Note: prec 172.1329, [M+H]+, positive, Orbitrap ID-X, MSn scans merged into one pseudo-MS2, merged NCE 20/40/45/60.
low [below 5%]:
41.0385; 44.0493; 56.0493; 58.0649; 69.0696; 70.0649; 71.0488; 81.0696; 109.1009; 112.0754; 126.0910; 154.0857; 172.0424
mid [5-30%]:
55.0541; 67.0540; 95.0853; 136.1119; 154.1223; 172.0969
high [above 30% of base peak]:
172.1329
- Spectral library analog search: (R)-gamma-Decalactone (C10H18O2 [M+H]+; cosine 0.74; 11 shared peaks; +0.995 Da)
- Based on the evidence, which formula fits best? C9H17NO2
- Major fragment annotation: 154.1223 C9H16NO+; 136.1119 C9H14N+; 95.0853 C7H11+
- Neutral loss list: H2O (water) to 154.1223, H4O2 (two waters) to 136.1119
- What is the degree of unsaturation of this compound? 2
- Predicted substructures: carboxylic acid; secondary amine; piperidine
- SMILES: CC1CNCCC1CCC(=O)O
